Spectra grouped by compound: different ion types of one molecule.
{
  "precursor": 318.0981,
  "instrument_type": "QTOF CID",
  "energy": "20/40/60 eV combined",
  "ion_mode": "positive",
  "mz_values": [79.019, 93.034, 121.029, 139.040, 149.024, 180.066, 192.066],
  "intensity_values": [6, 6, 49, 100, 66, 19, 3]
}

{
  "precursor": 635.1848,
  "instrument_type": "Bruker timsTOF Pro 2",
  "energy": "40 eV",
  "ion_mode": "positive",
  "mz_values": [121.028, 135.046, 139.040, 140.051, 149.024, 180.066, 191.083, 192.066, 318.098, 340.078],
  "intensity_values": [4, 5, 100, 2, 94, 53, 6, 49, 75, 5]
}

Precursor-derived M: 317.0908 from 318.0981 as [M+H]+, 317.0888 from 635.1848 as [2M+H]+.
1. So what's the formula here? C16H15NO6
2. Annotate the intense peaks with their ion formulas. from the [2M+H]+ precursor, 318.098 C16H16NO6+; 192.066 C10H10NO3+; 180.066 C9H10NO3+; 149.024 C8H5O3+; 139.040 C7H7O3+
3. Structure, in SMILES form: Cc1oc(CN(C)C(=O)c2cccc3c2OCO3)cc1C(=O)O
